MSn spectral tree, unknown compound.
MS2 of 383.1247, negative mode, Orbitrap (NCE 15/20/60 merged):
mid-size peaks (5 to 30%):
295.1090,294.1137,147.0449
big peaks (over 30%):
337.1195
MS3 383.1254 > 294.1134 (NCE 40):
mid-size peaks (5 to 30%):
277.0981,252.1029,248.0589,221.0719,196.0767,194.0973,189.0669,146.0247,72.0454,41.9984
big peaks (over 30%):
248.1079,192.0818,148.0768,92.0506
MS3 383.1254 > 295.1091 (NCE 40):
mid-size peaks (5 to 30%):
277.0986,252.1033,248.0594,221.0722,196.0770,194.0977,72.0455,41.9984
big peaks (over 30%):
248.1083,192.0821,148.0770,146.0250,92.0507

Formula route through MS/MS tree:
C20H19N2O6- -(C2H3NO3)-> C18H16NO3-
C20H19N2O6- -(C3H4O3)-> C17H15N2O3-
Question: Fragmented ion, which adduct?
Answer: [M+HCOO]-
Question: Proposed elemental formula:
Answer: C19H18N2O4
Question: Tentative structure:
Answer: CCC(=O)Nc1ccc(NC(=O)CC2OC(=O)c3ccccc32)cc1
